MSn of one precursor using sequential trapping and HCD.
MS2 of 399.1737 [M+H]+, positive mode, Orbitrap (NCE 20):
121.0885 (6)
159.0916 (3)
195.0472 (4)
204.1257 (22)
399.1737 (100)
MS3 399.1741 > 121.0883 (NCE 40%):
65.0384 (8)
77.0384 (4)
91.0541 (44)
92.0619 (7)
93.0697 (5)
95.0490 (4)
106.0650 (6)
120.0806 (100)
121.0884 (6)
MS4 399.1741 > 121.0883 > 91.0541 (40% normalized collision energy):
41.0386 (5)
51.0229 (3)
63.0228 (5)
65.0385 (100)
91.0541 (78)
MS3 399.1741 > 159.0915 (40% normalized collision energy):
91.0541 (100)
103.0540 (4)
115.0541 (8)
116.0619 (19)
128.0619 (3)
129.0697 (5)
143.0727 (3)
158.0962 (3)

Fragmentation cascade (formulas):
C22H27N2O3S+ -(C14H16NO3S)-> C8H11N+ -(CH4N)-> C7H7+
C22H27N2O3S+ -(C12H16O3S)-> C10H11N2+
{"formula": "C22H26N2O3S", "smiles": "Cc1ccc(N2CC(CNS(=O)(=O)c3ccc4c(c3)CCCC4)CC2=O)cc1"}
